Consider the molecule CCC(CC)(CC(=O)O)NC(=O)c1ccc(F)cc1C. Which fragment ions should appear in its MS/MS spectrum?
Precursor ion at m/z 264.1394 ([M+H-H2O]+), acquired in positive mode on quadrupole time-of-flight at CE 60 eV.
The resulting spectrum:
83.0300 50
109.0464 100 C7H6F+
111.0800 43 C7H11O+
